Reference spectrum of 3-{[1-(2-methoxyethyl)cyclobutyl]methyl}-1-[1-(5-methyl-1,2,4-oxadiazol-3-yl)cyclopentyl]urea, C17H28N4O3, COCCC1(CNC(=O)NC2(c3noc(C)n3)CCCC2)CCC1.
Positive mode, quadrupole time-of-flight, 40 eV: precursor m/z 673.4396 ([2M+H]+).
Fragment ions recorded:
strong (>30%): 168.1138
medium (5-30%): 144.1372 151.0868 337.2251
weak (<5%): 84.0813 138.0918
